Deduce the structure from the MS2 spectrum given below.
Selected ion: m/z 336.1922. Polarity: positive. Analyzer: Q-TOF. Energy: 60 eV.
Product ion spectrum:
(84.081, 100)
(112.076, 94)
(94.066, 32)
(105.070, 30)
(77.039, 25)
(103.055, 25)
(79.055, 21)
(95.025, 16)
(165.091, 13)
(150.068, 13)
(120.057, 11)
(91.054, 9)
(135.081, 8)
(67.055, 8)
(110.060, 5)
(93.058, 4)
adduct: [M+H]+
neutral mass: 335.1845
precursor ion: C17H26N3O4+
fragments: 165.091 C10H13O2+, 112.076 C6H10NO+, 105.070 C8H9+, 103.055 C8H7+, 94.066 C6H8N+, 84.081 C5H10N+, 79.055 C6H7+, 77.039 C6H5+
formula: C17H25N3O4
groups: amide; methoxy; urea; benzene ring; piperidine
smiles: COc1ccc(CCNC(=O)N2CCC(C(N)=O)CC2)c(OC)c1
